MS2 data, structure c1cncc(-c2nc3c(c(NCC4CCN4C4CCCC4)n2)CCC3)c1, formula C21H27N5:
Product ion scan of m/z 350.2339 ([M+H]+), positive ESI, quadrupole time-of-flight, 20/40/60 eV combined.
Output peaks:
350.234=100 253.145=47 98.097=31 211.098=13 138.128=8
70.065=5 239.130=4 69.070=4 213.113=3 265.145=3
196.088=3 237.115=2
CCS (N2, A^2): 181.6
